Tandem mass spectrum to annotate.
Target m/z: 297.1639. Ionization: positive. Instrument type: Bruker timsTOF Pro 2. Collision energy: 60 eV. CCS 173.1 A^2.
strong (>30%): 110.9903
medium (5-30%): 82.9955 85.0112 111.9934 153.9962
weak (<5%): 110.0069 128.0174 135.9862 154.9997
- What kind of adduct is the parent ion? [M+H]+
- Anyone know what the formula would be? C15H24N2O2S
- Identify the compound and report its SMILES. CC(C)(C)CN(CC(C)C)C(=O)c1ccc(C(N)=O)s1
